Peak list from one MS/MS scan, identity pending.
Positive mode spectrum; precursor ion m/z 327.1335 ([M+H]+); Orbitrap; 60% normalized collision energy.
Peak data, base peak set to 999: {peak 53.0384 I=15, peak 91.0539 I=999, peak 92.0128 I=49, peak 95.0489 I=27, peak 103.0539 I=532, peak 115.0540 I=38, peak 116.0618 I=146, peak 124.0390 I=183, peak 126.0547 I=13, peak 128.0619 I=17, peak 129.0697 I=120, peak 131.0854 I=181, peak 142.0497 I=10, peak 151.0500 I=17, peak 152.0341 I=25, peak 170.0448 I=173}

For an [M+H]+ ion, the uncharged species has mass 327.1335 - 1.0073 = 326.1262 Da.
Searched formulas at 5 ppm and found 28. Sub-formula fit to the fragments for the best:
C13H19ClN6O2 +1.3 ppm, 93%
C18H18N2O4 -1.3 ppm, 100%
C11H18N8O2S -3.4 ppm, 99%
C15H19FN2O5 -4.8 ppm, 100%
Fragment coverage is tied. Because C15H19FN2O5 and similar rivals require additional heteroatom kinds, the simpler C18H18N2O4 is chosen (-1.3 ppm; RDBE 11).
Can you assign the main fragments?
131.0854 C10H11+, loss of C8H8N2O4
124.0390 C6H6NO2+, loss of C12H13NO2
116.0618 C9H8+, loss of C9H11N2O4
103.0539 C8H7+, loss of C10H12N2O4
91.0539 C7H7+, loss of C11H12N2O4
Observed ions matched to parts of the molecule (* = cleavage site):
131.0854 *CC1(c2ccccc2)CC1
124.0390 *c1cc(*)nc(C(=O)O)c1
116.0618 *C1(c2ccccc2)CC1
Annotation: COc1cc(C(=O)O)nc(C(=O)NCC2(c3ccccc3)CC2)c1, C18H18N2O4
